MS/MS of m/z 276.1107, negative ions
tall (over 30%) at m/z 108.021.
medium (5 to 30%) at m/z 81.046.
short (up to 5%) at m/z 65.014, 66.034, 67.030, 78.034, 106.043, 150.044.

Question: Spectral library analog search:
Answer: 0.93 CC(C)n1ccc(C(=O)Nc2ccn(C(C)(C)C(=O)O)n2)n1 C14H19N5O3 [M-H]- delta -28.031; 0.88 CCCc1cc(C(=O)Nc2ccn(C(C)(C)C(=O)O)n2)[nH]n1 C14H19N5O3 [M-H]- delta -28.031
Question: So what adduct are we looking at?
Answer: [M-H]-
Question: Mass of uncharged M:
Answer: 277.1175
Question: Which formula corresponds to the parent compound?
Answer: C12H15N5O3
Question: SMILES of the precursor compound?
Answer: n1(C(C)(C)C(=O)O)ccc(NC(=O)c2cc(C)[nH]n2)n1
Question: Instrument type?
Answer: Bruker timsTOF Pro 2
Question: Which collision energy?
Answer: 60 eV
Question: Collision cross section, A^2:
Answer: 169.1
